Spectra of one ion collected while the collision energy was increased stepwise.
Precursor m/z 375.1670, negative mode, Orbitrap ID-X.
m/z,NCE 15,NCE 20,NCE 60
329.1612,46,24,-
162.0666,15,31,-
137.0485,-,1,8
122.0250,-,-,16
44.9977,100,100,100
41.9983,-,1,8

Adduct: [M+HCOO]-
Formula: C17H22N4O3
Smiles: c12cn[nH]c1CCC(NC(=O)Nc1ccc(OCC)c(OC)c1)C2
